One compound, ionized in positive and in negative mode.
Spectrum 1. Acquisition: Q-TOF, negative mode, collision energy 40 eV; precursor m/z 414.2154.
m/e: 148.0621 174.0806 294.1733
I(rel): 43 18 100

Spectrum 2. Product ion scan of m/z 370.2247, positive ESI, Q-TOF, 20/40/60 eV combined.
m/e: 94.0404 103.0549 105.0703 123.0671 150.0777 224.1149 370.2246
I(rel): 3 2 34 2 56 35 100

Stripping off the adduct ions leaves 369.2172 from 414.2154 as [M+HCOO]-; 369.2174 from 370.2247 as [M+H]+.
1. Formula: C20H27N5O2
2. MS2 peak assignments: from the [M+H]+ precursor, 224.1149 C9H14N5O2+, 150.0777 C6H8N5+, 105.0703 C8H9+
3. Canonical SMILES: CCC(Cc1ccc(C)cc1)N(C)c1ncnc2c1ncn2C(CO)CO
4. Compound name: 2-(6-{methyl[1-(4-methylphenyl)butan-2-yl]amino}-9H-purin-9-yl)propane-1,3-diol
